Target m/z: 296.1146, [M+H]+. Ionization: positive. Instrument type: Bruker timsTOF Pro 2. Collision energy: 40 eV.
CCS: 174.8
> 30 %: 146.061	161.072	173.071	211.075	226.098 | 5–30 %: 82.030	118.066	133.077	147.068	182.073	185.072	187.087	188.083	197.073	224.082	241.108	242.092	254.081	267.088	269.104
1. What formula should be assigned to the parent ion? C15H14N5O2+
2. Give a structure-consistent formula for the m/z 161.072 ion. C9H9N2O+
3. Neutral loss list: CHN (hydrogen cyanide) to 269.104
4. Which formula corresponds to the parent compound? C15H13N5O2
5. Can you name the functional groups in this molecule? lactam, aniline nitrogen, benzene ring, pyrimidine
6. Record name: 1-methyl-5-({3-methyl-[1,2]oxazolo[5,4-d]pyrimidin-4-yl}amino)-2,3-dihydro-1H-indol-2-one
7. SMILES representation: Cc1noc2ncnc(Nc3ccc4c(c3)CC(=O)N4C)c12
